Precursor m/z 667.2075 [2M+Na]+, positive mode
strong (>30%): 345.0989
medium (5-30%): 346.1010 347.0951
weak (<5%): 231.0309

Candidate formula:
C16H19ClN2O3
Which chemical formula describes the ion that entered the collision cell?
C32H38Cl2N4NaO6+
MS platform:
Bruker timsTOF Pro 2
Collision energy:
stepped 20/40/60 eV
CCS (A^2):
239.2
